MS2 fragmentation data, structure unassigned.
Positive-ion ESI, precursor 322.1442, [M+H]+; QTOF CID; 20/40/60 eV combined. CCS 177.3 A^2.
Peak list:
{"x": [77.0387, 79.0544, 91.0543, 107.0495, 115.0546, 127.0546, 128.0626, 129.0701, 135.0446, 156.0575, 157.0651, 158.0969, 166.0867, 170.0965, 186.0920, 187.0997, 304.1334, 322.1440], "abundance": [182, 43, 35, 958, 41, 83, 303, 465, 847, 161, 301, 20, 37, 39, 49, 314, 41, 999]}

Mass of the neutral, [M+H]+ basis: 322.1442 - 1.0073 = 321.1369 Da
There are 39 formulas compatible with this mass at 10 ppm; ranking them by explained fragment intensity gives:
C20H19NO3 +1.3 ppm, 99%
C14H20N5O2P +4.6 ppm, 99%
C13H16FN7O2 +6.1 ppm, 99%
C17H20FNO4 -2.2 ppm, 98%
C15H20ClN5O +4.0 ppm, 98%
Tie-break: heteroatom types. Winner C20H19NO3 (+1.3 ppm, RDBE 12); runner-up C14H20N5O2P needs more element kinds.
Reading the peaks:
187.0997 C12H13NO+, loss of C8H7O2
157.0651 C11H9O+, loss of C9H11NO2
156.0575 C11H8O+, loss of C9H12NO2
135.0446 C8H7O2+, loss of C12H13NO
129.0701 C10H9+, loss of C10H11NO3
128.0626 C10H8+, loss of C10H12NO3
127.0546 C10H7+, loss of C10H13NO3
107.0495 C7H7O+, loss of C13H13NO2
77.0387 C6H5+, loss of C14H15NO3; phenyl
These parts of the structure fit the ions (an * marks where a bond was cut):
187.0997 *N(C)C(=O)C1C2Cc3ccccc3C21
157.0651 *C(=O)C1C2Cc3ccccc3C21
156.0575 *C(=O)C1C2Cc3ccccc3C21
135.0446 *Cc1ccc(C(=O)O)cc1
The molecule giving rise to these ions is CN(Cc1ccc(C(=O)O)cc1)C(=O)C1C2Cc3ccccc3C21 (C20H19NO3).
Stereoisomers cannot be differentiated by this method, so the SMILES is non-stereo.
